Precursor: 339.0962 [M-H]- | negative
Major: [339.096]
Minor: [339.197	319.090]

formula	C16H15F3N2O3
precursor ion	C16H14F3N2O3-
smiles	[nH]1cc(C(=O)NCC(C)(O)c2ccccc2)cc(C(F)(F)F)c1=O
instrument	Orbitrap ID-X
collision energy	NCE 20%
